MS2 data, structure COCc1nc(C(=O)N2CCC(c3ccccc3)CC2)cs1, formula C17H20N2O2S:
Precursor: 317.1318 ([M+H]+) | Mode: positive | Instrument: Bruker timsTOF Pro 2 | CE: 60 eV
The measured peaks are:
Dominant, above 30% of base peak: m/z 98.0067 [C4H4NS+], 156.0125 [C6H6NO2S+]
Intermediate, 5-30%: m/z 91.0550 [C7H7+], 112.0222 [C5H6NS+], 115.0552 [C9H7+], 117.0709 [C9H9+], 126.0013 [C5H4NOS+]
Minor, below 5%: m/z 70.9962, 128.0628 [C10H8+], 174.0224
Collision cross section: 177.8
